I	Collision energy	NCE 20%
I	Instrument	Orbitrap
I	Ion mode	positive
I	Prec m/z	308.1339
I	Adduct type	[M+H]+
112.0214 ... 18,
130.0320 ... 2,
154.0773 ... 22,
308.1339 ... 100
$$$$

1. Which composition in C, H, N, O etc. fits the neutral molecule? C14H18FN5S
2. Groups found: tertiary amine; piperazine; thiazole; pyrimidine; aryl fluoride
3. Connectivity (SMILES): Cc1nc(CN2CCN(c3ncnc(C)c3F)CC2)cs1
